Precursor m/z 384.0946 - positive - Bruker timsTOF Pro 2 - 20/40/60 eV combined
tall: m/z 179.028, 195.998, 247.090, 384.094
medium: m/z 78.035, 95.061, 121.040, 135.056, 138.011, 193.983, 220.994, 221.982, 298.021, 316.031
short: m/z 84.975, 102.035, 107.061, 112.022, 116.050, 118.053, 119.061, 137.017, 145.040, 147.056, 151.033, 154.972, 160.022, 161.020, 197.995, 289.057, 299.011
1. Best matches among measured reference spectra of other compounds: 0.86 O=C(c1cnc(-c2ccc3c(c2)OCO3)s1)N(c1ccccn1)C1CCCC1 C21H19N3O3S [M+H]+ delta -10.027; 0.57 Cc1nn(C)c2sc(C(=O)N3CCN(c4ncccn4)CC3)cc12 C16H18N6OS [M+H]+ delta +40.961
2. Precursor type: [M+H]+
3. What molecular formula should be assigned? C20H18ClN3OS
4. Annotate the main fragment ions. 220.994 C10H6ClN2S+; 195.998 C9H7ClNS+; 193.983 C9H5ClNS+; 135.056 C7H7N2O+; 121.040 C6H5N2O+
5. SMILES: s1c(C(=O)N(c2ccccn2)C2CCCC2)cnc1-c1ccccc1Cl
